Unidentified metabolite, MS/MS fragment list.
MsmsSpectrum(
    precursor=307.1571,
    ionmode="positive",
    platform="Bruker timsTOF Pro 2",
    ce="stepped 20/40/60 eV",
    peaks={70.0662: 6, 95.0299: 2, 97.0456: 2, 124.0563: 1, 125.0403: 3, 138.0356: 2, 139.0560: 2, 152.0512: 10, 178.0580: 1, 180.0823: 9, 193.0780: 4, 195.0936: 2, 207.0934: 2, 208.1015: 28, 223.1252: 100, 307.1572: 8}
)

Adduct [M+H]+ -> M = 307.1571 - 1.0073 = 306.1498 Da
Formula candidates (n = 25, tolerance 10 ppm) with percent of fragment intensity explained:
C8H19FN10S -0.2 ppm, 99%
C15H19FN4O2 +2.0 ppm, 99%
C10H20ClFN8 +4.8 ppm, 99%
C8H16F2N10O +7.1 ppm, 99%
Coverage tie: C15H19FN4O2 and C8H19FN10S. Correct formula C15H19FN4O2, mass error +2.0 ppm, RDBE 8.
Interpreting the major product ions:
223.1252 C12H16FN2O+, loss of C3H4N2O
208.1015 C11H13FN2O+, loss of C4H7N2O
193.0780 C10H10FN2O+, loss of C5H10N2O
180.0823 C10H11FNO+, loss of C5H9N3O
152.0512 C8H7FNO+, loss of C7H13N3O
70.0662 C4H8N+, loss of C11H12FN3O2
The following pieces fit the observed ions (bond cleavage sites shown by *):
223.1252 *CN1CCN(c2ccc(F)cc2OC)CC1
208.1015 *N1CCN(c2ccc(F)cc2OC)CC1
193.0780 *Oc1cc(F)ccc1N1CCN(*)CC1
Result: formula C15H19FN4O2, SMILES COc1cc(F)ccc1N1CCN(Cc2nnc(C)o2)CC1
